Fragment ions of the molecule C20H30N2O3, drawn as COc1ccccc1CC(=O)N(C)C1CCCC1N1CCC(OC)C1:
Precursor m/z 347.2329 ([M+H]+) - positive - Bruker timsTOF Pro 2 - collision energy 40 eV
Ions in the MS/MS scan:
91.054 10
93.070 3
98.097 51
121.065 61
180.102 6
231.126 4
246.149 100
CCS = 182.7
